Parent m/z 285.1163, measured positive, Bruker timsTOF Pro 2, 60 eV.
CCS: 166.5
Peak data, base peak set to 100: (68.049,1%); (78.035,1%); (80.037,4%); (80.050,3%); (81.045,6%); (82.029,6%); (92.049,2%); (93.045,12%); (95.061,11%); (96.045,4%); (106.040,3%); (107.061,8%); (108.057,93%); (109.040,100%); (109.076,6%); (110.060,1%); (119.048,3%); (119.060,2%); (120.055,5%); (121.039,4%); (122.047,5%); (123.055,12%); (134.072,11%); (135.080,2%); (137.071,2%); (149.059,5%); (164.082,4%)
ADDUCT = [M+H]+
NEUTRAL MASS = 284.1085
PRECURSOR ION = C12H15F2N4O2+
FRAGMENTS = 123.055 C6H7N2O+; 109.040 C5H5N2O+; 93.045 C5H5N2+
FORMULA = C12H14F2N4O2
RDBE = 7
GROUPS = amide; pyrazole
SMILES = c1(-c2cnn(C)c2)nc(C)c(C(=O)NCC(C)(F)F)o1
